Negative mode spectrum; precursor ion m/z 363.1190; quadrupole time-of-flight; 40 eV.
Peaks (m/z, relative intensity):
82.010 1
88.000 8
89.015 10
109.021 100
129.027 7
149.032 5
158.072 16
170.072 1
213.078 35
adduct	[M-H]-
neutral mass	364.1259
candidate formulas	C10H23ClF2N6O2S (+0.8 ppm), C16H15F3N6O (+0.9 ppm), C13H16F4N6O2 (-2.2 ppm), C16H25ClO7 (-7.2 ppm); 113 CHNOPSFCl formulas within 10 ppm
formula	C16H15F3N6O
precursor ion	C16H14F3N6O-
fragments	213.078 C11H9N4O-; 158.072 C9H8N3-; 129.027 C5H3F2N2-; 109.021 C5H2FN2-; 89.015 C5HN2-
smiles	Cn1cc(C(F)(F)F)c(C(=O)NCCc2nc(-c3ccccc3)n[nH]2)n1
